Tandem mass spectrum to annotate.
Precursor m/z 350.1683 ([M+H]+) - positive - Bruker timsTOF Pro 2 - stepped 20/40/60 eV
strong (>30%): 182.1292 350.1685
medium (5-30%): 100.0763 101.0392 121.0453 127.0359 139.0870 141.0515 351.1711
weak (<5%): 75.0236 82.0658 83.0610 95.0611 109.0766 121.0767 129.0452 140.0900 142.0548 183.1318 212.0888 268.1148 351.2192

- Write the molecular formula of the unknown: C18H21F2N3O2
- Groups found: amide, benzene ring, morpholine, pyrazole, aryl fluoride
- Canonical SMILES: c1(C)cnn(CC2CN(C(=O)CCc3cc(F)ccc3F)CCO2)c1
